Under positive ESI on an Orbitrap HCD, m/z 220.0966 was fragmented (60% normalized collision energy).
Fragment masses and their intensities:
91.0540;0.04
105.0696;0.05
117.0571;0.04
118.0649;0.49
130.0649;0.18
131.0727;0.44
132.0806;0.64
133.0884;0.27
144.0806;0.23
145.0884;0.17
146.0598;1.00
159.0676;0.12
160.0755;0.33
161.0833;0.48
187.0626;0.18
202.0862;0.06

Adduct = [M+H]+
Formula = C12H13NO3
Rdbe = 7
Smiles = COc1ccc2c(c1)c(C(=O)O)c(C)n2C
